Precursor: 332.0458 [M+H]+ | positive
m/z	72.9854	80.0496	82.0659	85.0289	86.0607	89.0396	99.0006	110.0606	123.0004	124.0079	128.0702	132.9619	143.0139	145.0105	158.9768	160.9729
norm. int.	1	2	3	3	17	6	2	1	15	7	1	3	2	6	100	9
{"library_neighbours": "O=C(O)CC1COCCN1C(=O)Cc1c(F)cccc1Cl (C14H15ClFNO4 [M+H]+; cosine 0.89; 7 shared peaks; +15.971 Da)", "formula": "C14H15Cl2NO4", "smiles": "C1CN(C(=O)Cc2cc(Cl)ccc2Cl)CC(CC(=O)O)O1", "instrument": "Bruker timsTOF Pro 2", "collision_energy": "60 eV", "ccs": "170.8"}
